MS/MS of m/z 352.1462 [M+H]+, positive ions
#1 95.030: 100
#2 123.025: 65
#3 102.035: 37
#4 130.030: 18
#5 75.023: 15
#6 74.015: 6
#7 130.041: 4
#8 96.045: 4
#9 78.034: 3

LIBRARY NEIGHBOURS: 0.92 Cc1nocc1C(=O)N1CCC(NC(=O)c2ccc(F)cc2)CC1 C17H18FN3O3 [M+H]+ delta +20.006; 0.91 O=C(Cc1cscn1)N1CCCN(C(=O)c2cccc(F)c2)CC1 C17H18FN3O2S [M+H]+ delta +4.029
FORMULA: C20H18FN3O2
FRAGMENTS: 123.025 C7H4FO+; 96.045 C5H6NO+; 95.030 C6H4F+; 75.023 C6H3+
SMILES: C1CN(C(=O)c2cccc(C#N)c2)CCC1NC(=O)c1ccc(F)cc1
INSTRUMENT: Bruker timsTOF Pro 2
COLLISION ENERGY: 60 eV
CCS: 186.7
